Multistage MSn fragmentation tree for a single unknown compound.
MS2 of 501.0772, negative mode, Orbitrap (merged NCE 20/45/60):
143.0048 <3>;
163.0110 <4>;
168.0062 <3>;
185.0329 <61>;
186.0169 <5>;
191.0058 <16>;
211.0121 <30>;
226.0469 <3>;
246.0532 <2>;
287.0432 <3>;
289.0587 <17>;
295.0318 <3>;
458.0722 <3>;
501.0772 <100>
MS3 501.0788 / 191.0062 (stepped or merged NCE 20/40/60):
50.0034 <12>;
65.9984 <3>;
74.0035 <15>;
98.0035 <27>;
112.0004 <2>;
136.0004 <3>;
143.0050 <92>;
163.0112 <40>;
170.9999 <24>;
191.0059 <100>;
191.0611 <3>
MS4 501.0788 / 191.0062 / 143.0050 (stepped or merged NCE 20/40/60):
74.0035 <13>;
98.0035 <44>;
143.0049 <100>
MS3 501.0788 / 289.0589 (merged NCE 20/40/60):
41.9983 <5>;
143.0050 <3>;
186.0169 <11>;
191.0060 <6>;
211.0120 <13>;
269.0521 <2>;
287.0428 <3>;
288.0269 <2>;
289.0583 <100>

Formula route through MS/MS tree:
C24H11F6N4O2-, minus C15H10F4N2O gives C9HF2N2O-
C24H11F6N4O2-, minus C9H3F3N2O gives C15H8F3N2O-
Q: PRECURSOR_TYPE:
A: [M-H]-
Q: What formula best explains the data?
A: C24H12F6N4O2
Q: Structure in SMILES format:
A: N#Cc1ccc(NC(=O)c2cccc(C(=O)Nc3ccc(C#N)c(C(F)(F)F)c3)c2)cc1C(F)(F)F
Q: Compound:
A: DJ-V-159
